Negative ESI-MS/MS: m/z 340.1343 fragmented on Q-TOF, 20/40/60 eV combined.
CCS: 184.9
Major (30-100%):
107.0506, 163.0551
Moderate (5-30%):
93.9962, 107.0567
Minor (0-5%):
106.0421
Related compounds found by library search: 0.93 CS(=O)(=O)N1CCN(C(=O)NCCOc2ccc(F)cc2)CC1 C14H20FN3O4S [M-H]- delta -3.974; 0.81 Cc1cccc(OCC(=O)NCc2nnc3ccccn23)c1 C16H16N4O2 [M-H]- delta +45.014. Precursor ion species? [M-H]-. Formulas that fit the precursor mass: C12H24FN3O5S (-1.4 ppm), C15H23N3O4S (+1.9 ppm), C10H18F3N7O3 (-2.2 ppm), C13H26ClFN3O2P (-5.7 ppm), C11H25ClN5O3P (+9.4 ppm); 53 CHNOPSFCl formulas within 10 ppm. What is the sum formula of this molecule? C15H23N3O4S. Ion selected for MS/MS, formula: C15H22N3O4S-. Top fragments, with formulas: 107.0506 C7H7O-, 93.9962 CH4NO2S-. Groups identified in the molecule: sulfonamide, urea, benzene ring, piperazine. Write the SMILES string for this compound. Cc1ccc(OCCNC(=O)N2CCN(S(C)(=O)=O)CC2)cc1.
